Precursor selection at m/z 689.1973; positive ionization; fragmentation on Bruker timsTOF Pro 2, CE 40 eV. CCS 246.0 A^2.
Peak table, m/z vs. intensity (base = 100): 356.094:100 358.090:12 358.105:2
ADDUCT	[2M+Na]+
FORMULA	C17H19NO4S
